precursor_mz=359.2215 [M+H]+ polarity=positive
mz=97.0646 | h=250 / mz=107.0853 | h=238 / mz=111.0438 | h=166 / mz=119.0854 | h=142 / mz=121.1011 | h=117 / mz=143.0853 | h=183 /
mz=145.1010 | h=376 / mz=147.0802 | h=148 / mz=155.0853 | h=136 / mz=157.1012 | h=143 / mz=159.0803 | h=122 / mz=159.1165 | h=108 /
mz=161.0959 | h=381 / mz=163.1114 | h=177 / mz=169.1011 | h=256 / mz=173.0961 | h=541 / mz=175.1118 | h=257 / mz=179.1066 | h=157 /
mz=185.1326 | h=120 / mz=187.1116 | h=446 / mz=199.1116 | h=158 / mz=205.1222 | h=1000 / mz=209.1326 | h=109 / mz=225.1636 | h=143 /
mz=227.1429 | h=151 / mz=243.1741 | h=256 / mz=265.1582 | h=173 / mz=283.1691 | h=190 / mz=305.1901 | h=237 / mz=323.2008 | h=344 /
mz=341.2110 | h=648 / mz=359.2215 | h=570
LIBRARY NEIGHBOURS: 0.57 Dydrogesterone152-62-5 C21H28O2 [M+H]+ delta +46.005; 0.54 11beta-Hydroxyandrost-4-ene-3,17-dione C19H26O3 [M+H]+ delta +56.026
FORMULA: C22H30O4
PRECURSOR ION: C22H31O4+
NAME: Canrenoic acid
SMILES: CC12CCC(=O)C=C1C=CC1C2CCC2(C)C1CCC2(O)CCC(=O)O
INSTRUMENT: Orbitrap ID-X
COLLISION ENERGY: 30% (normalized)
